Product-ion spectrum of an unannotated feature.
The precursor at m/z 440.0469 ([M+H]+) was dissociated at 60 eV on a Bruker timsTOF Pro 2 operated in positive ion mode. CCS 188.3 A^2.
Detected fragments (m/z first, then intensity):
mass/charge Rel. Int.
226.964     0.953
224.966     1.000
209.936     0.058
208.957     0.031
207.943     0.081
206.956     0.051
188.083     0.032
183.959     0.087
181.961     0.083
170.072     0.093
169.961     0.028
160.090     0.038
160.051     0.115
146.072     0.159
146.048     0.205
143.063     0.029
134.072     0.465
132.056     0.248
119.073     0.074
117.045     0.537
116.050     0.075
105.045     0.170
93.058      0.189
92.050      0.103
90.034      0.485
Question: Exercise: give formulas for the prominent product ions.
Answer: 224.966 C8H6BrN2O+; 170.072 C10H8N3+; 119.073 C8H9N+; 117.045 C7H5N2+; 116.050 C8H6N+; 93.058 C6H7N+; 92.050 C6H6N+; 90.034 C6H4N+
Question: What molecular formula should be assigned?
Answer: C18H14BrN7O2
Question: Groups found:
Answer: amide, benzene ring, pyrimidine, aryl bromide
Question: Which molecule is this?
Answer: 3-(6-bromo-4-oxo-3,4-dihydroquinazolin-3-yl)-N-[3-(1H-1,2,3,4-tetrazol-1-yl)phenyl]propanamide
Question: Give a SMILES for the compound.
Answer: n1cn(CCC(=O)Nc2cccc(-n3cnnn3)c2)c(=O)c2cc(Br)ccc12
